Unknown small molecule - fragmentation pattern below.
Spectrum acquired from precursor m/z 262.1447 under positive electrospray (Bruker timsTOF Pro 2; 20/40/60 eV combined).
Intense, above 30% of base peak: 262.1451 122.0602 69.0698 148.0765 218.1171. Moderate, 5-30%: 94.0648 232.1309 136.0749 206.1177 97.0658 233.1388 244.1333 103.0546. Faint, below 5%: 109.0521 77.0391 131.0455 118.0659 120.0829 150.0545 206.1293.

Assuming [M+H]+, what neutral mass results? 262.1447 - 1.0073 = 261.1374 Da.
Only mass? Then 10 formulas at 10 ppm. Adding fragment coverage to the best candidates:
C8H19N7OS +0.9 ppm, 88%
C15H19NO3 +3.6 ppm, 97%
C9H20N5O2P +7.5 ppm, 79%
C8H16FN7O2 +9.5 ppm, 96%
Result: C15H19NO3 (+3.6 ppm, RDBE 7). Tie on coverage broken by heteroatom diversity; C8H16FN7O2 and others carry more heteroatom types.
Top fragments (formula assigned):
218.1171 C13H16NO2+, loss of C2H4O
206.1177 C12H16NO2+, loss of C3H4O
148.0765 C9H10NO+, loss of C6H10O2
136.0749 C8H10NO+, loss of C7H10O2
122.0602 C7H8NO+, loss of C8H12O2
94.0648 C6H8N+, loss of C9H12O3
69.0698 C5H9+, loss of C10H11NO3
Bond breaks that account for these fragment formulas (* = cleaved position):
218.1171 *C(*)Oc1ccc(NC(=O)C2CCCC2)cc1
206.1177 *Oc1ccc(NC(=O)C2CCCC2)cc1
122.0602 *C(=O)Nc1ccc(*)cc1
94.0648 *Nc1ccc(*)cc1
In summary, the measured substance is O=C(Nc1ccc(OC2COC2)cc1)C1CCCC1, of composition C15H19NO3.
